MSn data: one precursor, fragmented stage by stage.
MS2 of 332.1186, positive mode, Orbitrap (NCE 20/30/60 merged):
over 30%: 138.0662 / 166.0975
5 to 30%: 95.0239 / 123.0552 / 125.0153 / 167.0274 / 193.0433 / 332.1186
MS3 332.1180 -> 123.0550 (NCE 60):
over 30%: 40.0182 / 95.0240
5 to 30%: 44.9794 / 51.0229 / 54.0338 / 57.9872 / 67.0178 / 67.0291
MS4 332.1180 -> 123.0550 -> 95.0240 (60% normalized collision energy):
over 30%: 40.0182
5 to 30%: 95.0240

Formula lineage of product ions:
C15H18N5O2S+ -(C9H11N3OS)-> C6H7N2O+ -(C2H4)-> C4H3N2O+
1. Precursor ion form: [M+H]+
2. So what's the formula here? C15H17N5O2S
3. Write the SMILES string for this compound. c1cc2c(=O)n(CCNC(=O)c3ccnn3CC)c(C)nc2s1
